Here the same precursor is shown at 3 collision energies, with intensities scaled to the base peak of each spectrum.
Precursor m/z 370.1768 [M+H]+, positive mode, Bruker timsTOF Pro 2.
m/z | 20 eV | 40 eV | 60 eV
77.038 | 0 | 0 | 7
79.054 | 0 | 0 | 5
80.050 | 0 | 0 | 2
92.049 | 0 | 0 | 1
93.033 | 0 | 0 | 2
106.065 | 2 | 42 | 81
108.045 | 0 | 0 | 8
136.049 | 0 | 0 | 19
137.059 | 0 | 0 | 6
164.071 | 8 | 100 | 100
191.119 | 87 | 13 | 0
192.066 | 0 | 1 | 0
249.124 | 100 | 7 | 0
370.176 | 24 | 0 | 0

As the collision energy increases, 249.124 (C13H17N2O3+) gives way to 164.071 (C9H10NO2+) as the dominant ion.
fragments: 249.124 C13H17N2O3+, 191.119 C11H15N2O+, 164.071 C9H10NO2+, 136.049 C6H6N3O+, 106.065 C7H8N+
formula: C20H23N3O4
smiles: CCN(CC(=O)Nc1ccccc1)CC(=O)Nc1ccc2c(c1)OCCO2
name: 2-({[(2,3-dihydro-1,4-benzodioxin-6-yl)carbamoyl]methyl}(ethyl)amino)-N-phenylacetamide
